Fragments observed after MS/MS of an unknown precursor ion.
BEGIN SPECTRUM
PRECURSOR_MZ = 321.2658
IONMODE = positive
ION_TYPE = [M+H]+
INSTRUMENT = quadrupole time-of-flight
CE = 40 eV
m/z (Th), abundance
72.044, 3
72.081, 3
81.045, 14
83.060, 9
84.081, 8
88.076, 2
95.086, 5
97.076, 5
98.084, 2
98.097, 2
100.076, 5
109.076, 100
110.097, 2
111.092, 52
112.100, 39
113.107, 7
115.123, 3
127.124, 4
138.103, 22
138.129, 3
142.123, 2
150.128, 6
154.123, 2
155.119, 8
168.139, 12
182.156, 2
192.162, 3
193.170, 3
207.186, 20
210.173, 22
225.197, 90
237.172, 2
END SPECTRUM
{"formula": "C18H32N4O", "smiles": "CCn1ccnc1CN1CCN(CC2(O)CCCCC2)CC1C"}
